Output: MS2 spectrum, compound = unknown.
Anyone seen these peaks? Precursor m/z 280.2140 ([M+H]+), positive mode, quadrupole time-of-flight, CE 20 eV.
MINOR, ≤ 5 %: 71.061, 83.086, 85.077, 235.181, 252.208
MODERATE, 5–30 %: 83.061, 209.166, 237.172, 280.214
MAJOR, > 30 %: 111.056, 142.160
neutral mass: 279.2059
precursor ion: C14H26N5O+
fragments: 237.172 C12H21N4O+, 142.160 C9H20N+
formula: C14H25N5O
rdbe: 5
groups: amide; primary amine
smiles: NCCn1cc(C(=O)NCCCC2CCCCC2)nn1
